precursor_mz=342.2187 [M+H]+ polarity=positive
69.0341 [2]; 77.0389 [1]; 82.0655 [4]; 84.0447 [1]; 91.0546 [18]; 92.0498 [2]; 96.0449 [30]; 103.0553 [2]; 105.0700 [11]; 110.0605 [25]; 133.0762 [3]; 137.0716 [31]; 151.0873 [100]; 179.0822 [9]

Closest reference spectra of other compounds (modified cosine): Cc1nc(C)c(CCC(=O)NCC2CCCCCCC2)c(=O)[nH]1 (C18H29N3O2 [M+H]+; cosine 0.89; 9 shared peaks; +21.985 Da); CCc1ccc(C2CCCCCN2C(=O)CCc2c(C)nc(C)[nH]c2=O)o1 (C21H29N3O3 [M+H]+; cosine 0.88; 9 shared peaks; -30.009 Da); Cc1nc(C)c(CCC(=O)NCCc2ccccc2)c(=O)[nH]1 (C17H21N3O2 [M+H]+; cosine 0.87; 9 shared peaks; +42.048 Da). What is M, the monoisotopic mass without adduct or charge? 341.2103. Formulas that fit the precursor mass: C13H27N9S (+1.2 ppm), C20H27N3O2 (+3.2 ppm), C12H31N5O4S (+5.1 ppm), C25H27N (-8.6 ppm), C14H32ClN3O4 (+9.6 ppm); 27 CHNOPSFCl formulas within 10 ppm. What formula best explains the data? C20H27N3O2. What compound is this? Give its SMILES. Cc1nc(C)c(CCC(=O)NC(C)C(C)(C)c2ccccc2)c(=O)[nH]1. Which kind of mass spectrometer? Bruker timsTOF Pro 2. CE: 60 eV. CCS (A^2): 185.3.
